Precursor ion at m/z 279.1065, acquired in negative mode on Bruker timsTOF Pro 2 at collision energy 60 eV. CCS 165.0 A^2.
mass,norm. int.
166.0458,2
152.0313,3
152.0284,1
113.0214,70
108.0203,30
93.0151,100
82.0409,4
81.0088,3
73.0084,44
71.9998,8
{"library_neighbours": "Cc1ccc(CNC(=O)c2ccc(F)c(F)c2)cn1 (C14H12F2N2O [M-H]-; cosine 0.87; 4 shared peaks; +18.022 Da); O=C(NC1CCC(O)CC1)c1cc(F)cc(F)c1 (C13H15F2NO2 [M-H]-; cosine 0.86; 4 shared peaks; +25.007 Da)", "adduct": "[M-H]-", "candidate_formulas": "C5H16ClF3N8 (-0.3 ppm), C13H14F2N4O (+0.7 ppm), C16H13FN4 (+4.8 ppm), C11H20O8 (-7.3 ppm), C14H23Cl2F (-8.2 ppm); 21 CHNOPSFCl formulas within 10 ppm", "formula": "C13H14F2N4O", "precursor_ion": "C13H13F2N4O-", "fragments": "113.0214 C6H3F2-, 93.0151 C6H2F-, 73.0084 C6H-", "rdbe": "8", "smiles": "CC(c1ccc(F)c(F)c1)N(C)C(=O)Nc1cn[nH]c1"}
